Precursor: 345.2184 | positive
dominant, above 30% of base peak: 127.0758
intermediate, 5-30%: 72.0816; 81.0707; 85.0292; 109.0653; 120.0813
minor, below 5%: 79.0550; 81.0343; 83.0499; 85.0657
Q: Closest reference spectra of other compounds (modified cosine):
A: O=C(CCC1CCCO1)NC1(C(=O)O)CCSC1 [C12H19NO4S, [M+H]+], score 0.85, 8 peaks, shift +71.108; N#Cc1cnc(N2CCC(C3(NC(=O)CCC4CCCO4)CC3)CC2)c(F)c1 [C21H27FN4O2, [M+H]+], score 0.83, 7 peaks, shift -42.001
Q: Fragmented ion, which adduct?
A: [M+H]+
Q: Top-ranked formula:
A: C20H28N2O3
Q: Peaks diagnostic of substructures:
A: 120.0813 = phenylalanine immonium
Q: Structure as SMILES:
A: O=C(CCC1CCCO1)NC(Cc1ccccc1)C(=O)N1CCCC1
Q: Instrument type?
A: Bruker timsTOF Pro 2
Q: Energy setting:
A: 40 eV
